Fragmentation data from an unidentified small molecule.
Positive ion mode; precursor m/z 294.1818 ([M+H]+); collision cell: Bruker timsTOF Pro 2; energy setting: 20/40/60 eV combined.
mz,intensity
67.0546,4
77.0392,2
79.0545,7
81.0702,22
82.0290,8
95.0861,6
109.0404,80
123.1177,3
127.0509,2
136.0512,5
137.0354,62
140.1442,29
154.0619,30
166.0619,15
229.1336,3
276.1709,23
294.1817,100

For [M+H]+ the neutral molecule weighs 294.1818 - 1.0073 = 293.1745.
Accurate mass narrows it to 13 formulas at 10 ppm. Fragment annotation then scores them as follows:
C15H23N3O3 +2.0 ppm, 99%
C10H24ClN7O +4.9 ppm, 64%
C9H24N7O2P +5.5 ppm, 36%
Most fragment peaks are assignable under C15H23N3O3, so it is kept (+2.0 ppm, RDBE 6).
Given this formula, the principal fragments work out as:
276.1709 C15H22N3O2+, loss of water (H2O)
166.0619 C7H8N3O2+, loss of C8H16O
154.0619 C6H8N3O2+, loss of C9H16O
140.1442 C9H18N+, loss of C6H6N2O3
137.0354 C6H5N2O2+, loss of C9H19NO
109.0404 C5H5N2O+, loss of C10H19NO2
81.0702 C6H9+, loss of C9H15N3O3
Explained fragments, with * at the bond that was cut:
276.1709 *CCC1(CNC(=O)c2ncc(OC)cn2)CCCCC1
166.0619 *CNC(=O)c1ncc(OC)cn1
154.0619 *NC(=O)c1ncc(OC)cn1
140.1442 *CCC1(CN*)CCCCC1
Formula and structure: C15H23N3O3; COc1cnc(C(=O)NCC2(CCO)CCCCC2)nc1
